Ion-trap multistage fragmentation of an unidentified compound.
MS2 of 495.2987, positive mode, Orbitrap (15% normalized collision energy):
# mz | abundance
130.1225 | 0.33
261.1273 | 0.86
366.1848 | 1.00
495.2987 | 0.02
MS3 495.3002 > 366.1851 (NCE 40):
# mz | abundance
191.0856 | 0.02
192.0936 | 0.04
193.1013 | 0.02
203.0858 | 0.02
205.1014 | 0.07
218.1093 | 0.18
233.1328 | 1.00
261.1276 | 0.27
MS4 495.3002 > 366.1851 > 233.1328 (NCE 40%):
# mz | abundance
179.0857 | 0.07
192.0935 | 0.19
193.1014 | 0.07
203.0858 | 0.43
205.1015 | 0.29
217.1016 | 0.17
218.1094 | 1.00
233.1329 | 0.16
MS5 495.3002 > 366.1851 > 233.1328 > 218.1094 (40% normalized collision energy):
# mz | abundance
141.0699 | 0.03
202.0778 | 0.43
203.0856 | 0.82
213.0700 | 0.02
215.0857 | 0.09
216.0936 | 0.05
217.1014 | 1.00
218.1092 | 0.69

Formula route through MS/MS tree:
C33H39N2O2+ -(C7H15NO)-> C26H24NO+ -(C8H7NO)-> C18H17+ -(CH3)-> C17H14+
Which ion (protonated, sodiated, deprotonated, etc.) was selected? [M]+
Deduce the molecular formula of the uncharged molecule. C33H39N2O2+
Class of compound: Anilides
Compound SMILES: C[N+](C)(Cc1ccc(NC(=O)C2=Cc3cc(-c4ccc(C)cc4)ccc3CCC2)cc1)C1CCOCC1
